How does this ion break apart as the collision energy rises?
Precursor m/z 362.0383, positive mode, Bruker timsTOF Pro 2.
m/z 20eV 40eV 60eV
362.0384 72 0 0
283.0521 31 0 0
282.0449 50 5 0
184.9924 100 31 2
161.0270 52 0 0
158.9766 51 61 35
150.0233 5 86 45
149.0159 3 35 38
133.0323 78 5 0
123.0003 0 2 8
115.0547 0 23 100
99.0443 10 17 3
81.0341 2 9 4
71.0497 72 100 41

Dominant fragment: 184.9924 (C9H7Cl2+) at low energy, 115.0547 (C9H7+) at high energy.
Question: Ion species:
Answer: [M+H]+
Question: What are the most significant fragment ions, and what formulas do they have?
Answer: 282.0449 C14H14Cl2NO+; 184.9924 C9H7Cl2+; 161.0270 C6H9O3S+; 158.9766 C7H5Cl2+; 150.0233 C4H8NO3S+; 149.0159 C9H6Cl+; 133.0323 C5H9O2S+; 115.0547 C9H7+
Question: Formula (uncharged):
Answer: C15H17Cl2NO3S
Question: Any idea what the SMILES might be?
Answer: O=S(C)(=O)C1(C(=O)NC2CC2c2ccc(Cl)cc2Cl)CCC1
